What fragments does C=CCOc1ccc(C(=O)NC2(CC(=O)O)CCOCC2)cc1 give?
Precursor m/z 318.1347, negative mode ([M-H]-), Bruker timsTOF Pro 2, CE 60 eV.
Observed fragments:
92.026 999 C6H4O-
93.034 27 C6H5O-
118.028 29 C7H4NO-
119.050 70 C8H7O-
133.066 78 C9H9O-
135.032 141 C7H5NO2-
159.082 68
174.056 77 C10H8NO2-
188.069 26
232.099 274 C13H14NO3-
Ion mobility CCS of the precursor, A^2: 188.9
